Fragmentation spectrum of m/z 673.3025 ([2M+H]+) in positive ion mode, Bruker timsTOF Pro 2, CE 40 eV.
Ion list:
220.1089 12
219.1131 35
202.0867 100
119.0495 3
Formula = C20H20N2O3
Fragments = 219.1131 C12H15N2O2+, 202.0867 C12H12NO2+, 119.0495 C8H7O+
Smiles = O=C(NC1COc2ccccc21)c1cccc(CN2CCCC2=O)c1
